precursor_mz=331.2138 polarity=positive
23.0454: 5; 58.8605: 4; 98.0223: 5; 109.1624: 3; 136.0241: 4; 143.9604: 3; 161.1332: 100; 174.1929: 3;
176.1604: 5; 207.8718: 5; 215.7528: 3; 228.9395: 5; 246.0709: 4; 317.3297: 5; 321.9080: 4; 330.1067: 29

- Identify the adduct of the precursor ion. [M+H]+
- How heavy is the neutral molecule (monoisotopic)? 330.2056
- Which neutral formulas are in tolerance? C18H26N4O2 (+2.9 ppm), C17H30O6 (+6.9 ppm), C15H30N4O2S (-7.3 ppm); 19 CHNOPSFCl formulas within 10 ppm
- Formula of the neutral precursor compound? C18H26N4O2
- Assign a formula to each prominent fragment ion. 136.0241 C6H4N2O2+
- Connectivity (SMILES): Cc1noc(C(C)NC(=O)NC(C)c2ccc(C(C)(C)C)cc2)n1
- Instrument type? Bruker timsTOF Pro 2
- Which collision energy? 20 eV
- Collision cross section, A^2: 273.1
